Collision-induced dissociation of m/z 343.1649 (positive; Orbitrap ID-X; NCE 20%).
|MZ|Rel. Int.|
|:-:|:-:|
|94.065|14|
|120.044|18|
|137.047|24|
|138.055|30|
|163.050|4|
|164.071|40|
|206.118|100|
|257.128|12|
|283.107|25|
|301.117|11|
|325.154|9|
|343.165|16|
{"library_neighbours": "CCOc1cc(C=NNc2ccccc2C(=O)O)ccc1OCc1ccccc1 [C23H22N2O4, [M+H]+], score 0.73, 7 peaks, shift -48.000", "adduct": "[M+H]+", "formula": "C19H22N2O4", "rdbe": "10", "groups": "carboxylic acid; aniline nitrogen; benzene ring", "smiles": "CCOc1cc(C=NNc2ccccc2C(=O)O)ccc1OC(C)C"}
